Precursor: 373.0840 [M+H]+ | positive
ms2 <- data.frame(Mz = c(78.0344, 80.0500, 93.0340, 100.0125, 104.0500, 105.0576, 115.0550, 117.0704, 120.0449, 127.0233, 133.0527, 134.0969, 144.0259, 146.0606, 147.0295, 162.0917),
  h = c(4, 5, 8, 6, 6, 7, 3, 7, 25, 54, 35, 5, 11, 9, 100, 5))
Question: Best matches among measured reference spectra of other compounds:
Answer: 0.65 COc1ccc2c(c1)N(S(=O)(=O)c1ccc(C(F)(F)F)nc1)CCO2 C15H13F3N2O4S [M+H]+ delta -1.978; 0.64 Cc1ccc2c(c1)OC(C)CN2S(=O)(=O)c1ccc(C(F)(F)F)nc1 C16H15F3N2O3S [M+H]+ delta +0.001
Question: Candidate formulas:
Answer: C15H20ClF3O3S (-1.8 ppm), C16H15F3N2O3S (+3.2 ppm), C14H12N8O3S (+3.8 ppm), C17H21ClO5S (-8.3 ppm); 161 CHNOPSFCl formulas within 10 ppm
Question: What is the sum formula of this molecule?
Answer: C16H15F3N2O3S
Question: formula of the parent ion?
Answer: C16H16F3N2O3S+
Question: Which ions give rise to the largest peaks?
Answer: 146.0606 C9H8NO+; 133.0527 C8H7NO+; 120.0449 C7H6NO+
Question: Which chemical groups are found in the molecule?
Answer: aniline nitrogen, sulfonamide, benzene ring, pyridine, trifluoromethyl
Question: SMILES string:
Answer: c1nc(C(F)(F)F)ccc1S(=O)(=O)N1CC(CC)Oc2ccccc21
Question: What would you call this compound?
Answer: 2-ethyl-4-{[6-(trifluoromethyl)pyridin-3-yl]sulfonyl}-3,4-dihydro-2H-1,4-benzoxazine
Question: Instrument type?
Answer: Bruker timsTOF Pro 2
Question: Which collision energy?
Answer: 60 eV
